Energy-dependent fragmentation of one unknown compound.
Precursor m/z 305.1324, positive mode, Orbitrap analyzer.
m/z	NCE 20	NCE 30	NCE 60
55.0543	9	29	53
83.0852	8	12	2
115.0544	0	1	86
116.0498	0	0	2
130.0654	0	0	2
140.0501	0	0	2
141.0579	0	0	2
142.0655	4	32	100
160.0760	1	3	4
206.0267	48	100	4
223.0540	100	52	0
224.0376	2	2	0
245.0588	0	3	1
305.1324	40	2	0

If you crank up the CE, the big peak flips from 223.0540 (C10H11N2O2S+) to 142.0655 (C10H8N+).
Adduct: [M+H]+
Fragments: 223.0540 C10H11N2O2S+; 206.0267 C10H8NO2S+; 142.0655 C10H8N+; 83.0852 C6H11+; 55.0543 C4H7+
Formula: C16H20N2O2S
Smiles: Cc1ccc2cccc(S(=O)(=O)NC(C)C3CCC3)c2n1
